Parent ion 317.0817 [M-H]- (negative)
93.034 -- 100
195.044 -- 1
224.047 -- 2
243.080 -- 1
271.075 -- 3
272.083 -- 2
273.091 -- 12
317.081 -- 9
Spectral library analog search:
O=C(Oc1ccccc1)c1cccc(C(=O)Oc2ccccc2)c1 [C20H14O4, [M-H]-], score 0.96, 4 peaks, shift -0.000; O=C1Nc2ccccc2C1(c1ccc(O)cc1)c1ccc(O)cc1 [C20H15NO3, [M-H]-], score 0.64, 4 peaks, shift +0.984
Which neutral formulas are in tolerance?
C18H16F2OS (-0.1 ppm), C20H14O4 (-0.7 ppm), C12H18N2O6S (+1.3 ppm), C10H20F2N2O3S2 (+2.0 ppm), C9H19FN2O7S (-2.3 ppm); 40 CHNOPSFCl formulas within 5 ppm
Elemental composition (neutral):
C20H14O4
Fragment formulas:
273.091 C19H13O2-, 93.034 C6H5O-
Losses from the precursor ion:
CO2 (carbon dioxide) to 273.091
What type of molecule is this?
Benzofuranones
Moieties:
lactone, phenol, benzene ring
Propose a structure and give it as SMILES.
c1(C2(c3ccc(O)cc3)OC(=O)c3ccccc32)ccc(O)cc1
State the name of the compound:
phenolphthalein
MS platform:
Orbitrap ID-X
Energy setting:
merged NCE 15/20/60
